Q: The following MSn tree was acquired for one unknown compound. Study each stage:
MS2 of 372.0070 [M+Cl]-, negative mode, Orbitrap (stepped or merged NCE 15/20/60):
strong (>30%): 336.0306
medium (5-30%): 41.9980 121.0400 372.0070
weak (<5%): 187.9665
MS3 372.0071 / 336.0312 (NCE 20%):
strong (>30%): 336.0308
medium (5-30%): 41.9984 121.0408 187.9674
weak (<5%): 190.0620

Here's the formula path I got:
C15H13Cl3N3O2-, minus ClH gives C15H12Cl2N3O2-
1. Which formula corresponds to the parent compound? C15H13Cl2N3O2
2. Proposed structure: c1c(C(=O)NCCNC(=O)c2ccncc2)ccc(Cl)c1Cl
3. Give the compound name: N-{2-[(3,4-dichlorobenzoyl)amino]ethyl}isonicotinamide
